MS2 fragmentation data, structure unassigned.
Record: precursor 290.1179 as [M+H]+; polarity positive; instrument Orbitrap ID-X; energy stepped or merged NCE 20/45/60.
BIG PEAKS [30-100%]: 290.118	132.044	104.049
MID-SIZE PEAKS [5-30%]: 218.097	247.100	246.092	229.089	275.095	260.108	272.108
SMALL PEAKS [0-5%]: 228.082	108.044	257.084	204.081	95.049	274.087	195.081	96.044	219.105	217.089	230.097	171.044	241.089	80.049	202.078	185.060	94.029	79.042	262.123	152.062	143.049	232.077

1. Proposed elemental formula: C19H15NO2
2. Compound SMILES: COc1ccc2cc(C(=O)C=Cc3cccnc3)ccc2c1
